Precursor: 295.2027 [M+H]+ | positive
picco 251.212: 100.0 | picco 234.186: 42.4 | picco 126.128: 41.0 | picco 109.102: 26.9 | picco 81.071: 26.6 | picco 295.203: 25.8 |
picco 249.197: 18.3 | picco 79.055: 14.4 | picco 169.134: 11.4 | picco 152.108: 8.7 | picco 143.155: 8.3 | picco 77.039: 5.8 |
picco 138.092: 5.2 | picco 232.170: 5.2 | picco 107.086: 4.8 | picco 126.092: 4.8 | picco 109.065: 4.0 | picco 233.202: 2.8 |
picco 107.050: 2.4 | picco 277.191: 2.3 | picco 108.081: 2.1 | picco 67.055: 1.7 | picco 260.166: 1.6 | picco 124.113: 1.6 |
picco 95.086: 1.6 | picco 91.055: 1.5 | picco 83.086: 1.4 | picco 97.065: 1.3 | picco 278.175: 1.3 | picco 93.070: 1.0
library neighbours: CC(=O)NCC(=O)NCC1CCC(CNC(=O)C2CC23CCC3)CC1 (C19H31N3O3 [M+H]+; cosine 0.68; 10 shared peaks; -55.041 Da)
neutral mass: 294.1943
candidate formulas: C15H31ClO3 (-2.5 ppm), C16H26N2O3 (+3.7 ppm), C10H27N6O2P (+7.2 ppm), C11H24F2N6O (-8.6 ppm), C9H23FN8O2 (+8.9 ppm); 15 CHNOPSFCl formulas within 10 ppm
formula: C16H26N2O3
precursor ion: C16H27N2O3+
fragments: 251.212 C15H27N2O+; 234.186 C15H24NO+; 126.128 C8H16N+; 109.102 C8H13+; 81.071 C6H9+
smiles: NCC1CCC(CNC(=O)C2(C(=O)O)CC=CCC2)CC1
instrument: Bruker timsTOF Pro 2
collision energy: stepped 20/40/60 eV
ccs: 169.1
